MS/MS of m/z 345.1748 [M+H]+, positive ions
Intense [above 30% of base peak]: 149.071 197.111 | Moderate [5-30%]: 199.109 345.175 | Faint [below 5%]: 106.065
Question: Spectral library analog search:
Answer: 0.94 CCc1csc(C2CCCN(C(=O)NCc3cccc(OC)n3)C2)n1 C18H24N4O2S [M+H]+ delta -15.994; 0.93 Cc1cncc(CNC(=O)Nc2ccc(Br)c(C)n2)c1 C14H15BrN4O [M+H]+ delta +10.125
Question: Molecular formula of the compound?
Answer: C18H24N4OS
Question: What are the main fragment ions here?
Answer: 197.111 C10H17N2S+, 149.071 C8H9N2O+, 106.065 C7H8N+
Question: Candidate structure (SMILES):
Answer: CCc1csc(C2CCCN(C(=O)NCc3ncccc3C)C2)n1
Question: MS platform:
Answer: Bruker timsTOF Pro 2
Question: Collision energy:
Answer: 20 eV
Question: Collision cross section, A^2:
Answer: 177.4
